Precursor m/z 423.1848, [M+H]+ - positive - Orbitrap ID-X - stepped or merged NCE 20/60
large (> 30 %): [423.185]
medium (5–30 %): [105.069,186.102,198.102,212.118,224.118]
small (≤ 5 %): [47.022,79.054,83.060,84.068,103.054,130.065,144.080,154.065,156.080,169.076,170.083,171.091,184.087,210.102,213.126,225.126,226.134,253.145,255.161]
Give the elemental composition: C23H26N4O2S
Which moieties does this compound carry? aniline nitrogen; sulfonamide; benzene ring; piperazine
Give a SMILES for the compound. Cc1ccccc1-c1ccc(N2CCN(S(=O)(=O)CCc3ccccc3)CC2)nn1
